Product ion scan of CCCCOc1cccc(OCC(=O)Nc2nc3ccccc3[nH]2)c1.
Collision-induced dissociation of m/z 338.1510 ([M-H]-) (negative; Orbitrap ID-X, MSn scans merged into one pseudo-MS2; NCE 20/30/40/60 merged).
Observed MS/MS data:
peak_list = [(80.0267,6,"C5H4O-"),(108.0216,34,"C6H4O2-"),(109.0295,5,"C6H5O2-"),(115.0303,3,"C7H3N2-"),(117.0459,8,"C7H5N2-"),(132.0565,16,"C7H6N3-"),(142.0411,36,"C8H4N3-"),(144.0567,23,"C8H6N3-"),(158.0357,4,"C8H4N3O-"),(165.0919,24,"C10H13O2-"),(172.0513,100,"C9H6N3O-"),(222.0674,16),(223.0751,9),(280.1452,21,"C17H18N3O-"),(338.1502,30,"C19H20N3O3-")]
